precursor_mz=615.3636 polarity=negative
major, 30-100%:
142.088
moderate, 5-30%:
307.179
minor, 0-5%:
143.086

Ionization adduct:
[2M-H]-
Q: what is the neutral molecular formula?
C15H24N4O3
Candidate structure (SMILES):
OC(=O)C1CC(C)CN(C(=O)NCc2cn(C)nc2CC)C1
Which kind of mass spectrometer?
Bruker timsTOF Pro 2
Which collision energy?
40 eV
Collision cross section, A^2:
240.0
